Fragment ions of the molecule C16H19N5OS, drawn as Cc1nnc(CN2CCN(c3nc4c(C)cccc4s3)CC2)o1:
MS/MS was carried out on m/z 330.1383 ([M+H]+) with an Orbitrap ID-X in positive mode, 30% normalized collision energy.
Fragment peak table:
large: m/z 246.106 [C13H16N3S+]
medium: m/z 82.065 [C5H8N+], 165.048 [C8H9N2S+], 191.064 [C10H11N2S+], 330.139 [C16H20N5OS+]
